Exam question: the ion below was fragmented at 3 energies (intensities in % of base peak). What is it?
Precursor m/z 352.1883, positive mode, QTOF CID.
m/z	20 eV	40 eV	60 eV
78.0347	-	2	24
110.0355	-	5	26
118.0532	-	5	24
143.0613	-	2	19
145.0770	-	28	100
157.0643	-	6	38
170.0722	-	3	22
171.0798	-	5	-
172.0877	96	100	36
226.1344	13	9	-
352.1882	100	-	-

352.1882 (C18H22N7O+) is most intense at low collision energy but is overtaken by 145.0770 (C9H9N2+) at high collision energy.
adduct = [M+H]+
fragments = 226.1344 C14H16N3+, 172.0877 C10H10N3+, 170.0722 C10H8N3+, 145.0770 C9H9N2+, 143.0613 C9H7N2+, 118.0532 C7H6N2+, 110.0355 C4H4N3O+, 78.0347 C5H4N+
formula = C18H21N7O
smiles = c1(C(=O)N2Cc3cnn(-c4ccccn4)c3CC(C)(C)C2)ncn(C)n1
